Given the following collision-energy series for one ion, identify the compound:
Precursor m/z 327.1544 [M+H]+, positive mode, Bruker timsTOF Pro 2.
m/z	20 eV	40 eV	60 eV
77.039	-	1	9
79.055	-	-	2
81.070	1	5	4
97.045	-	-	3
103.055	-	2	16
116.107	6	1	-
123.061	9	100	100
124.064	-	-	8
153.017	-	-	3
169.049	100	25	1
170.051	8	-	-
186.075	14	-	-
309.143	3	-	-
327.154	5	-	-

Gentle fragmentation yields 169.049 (C9H10FS+) as the main ion, while stronger fragmentation makes 123.061 (C8H8F+) the main ion.
1. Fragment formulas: 186.075 C9H13FNS+, 169.049 C9H10FS+, 123.061 C8H8F+, 103.055 C8H7+
2. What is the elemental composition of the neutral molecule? C16H23FN2O2S
3. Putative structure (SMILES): CSCc1cc(F)ccc1CNC(=O)NCC1CCC(O)C1
